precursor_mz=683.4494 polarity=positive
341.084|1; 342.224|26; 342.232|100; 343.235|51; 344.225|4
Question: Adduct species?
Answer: [2M+H]+
Question: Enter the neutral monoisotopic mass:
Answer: 341.2216
Question: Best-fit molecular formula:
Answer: C19H27N5O
Question: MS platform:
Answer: Bruker timsTOF Pro 2
Question: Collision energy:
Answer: 20 eV
